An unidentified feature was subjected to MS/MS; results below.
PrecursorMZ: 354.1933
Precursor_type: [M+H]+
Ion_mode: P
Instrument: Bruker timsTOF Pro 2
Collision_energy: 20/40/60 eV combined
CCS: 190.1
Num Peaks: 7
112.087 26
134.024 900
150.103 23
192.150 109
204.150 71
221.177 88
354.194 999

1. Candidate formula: C19H23N5O2
2. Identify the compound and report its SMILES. C(#N)c1cc(C(=O)N2CC(c3nc(C(C)C)n[nH]3)C(C3CC3)C2)c(C)o1
